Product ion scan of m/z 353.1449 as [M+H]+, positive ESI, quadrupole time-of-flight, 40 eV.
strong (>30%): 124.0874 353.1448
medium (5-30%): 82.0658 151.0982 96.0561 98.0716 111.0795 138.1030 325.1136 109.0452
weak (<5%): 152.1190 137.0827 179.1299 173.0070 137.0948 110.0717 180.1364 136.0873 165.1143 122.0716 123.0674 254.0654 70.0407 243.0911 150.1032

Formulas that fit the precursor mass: C16H21FN4O2S (+2.0 ppm), C12H21FN4O7 (-5.1 ppm), C14H25ClN2O6 (-7.1 ppm), C10H22Cl2N10 (-8.4 ppm); 79 CHNOPSFCl formulas within 10 ppm. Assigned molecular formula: C16H21FN4O2S. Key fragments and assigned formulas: 151.0982 C7H11N4+; 124.0874 C6H10N3+; 98.0716 C4H8N3+; 96.0561 C4H6N3+; 82.0658 C5H8N+. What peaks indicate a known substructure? 109.0452 = fluorobenzyl. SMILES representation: CCn1cnnc1C1CCN(S(=O)(=O)c2ccc(C)c(F)c2)CC1. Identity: 4-(4-ethyl-4H-1,2,4-triazol-3-yl)-1-(3-fluoro-4-methylbenzenesulfonyl)piperidine.
